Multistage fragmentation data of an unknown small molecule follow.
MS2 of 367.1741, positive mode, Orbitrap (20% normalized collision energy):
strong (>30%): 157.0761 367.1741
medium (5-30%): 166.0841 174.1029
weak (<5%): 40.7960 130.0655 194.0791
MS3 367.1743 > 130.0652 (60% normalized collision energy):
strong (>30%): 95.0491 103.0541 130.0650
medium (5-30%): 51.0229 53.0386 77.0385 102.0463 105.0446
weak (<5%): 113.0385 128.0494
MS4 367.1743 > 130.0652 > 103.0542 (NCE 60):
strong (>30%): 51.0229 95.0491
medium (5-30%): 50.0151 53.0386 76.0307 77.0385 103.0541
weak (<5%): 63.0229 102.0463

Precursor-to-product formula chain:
C18H22F3N4O+ -(C9H14F3N3O)-> C9H8N+ -(CHN)-> C8H7+
Adduct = [M+H]+
Formula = C18H21F3N4O
Smiles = O=C(NCc1ccccc1-n1cccn1)C1CCCN(CC(F)(F)F)C1
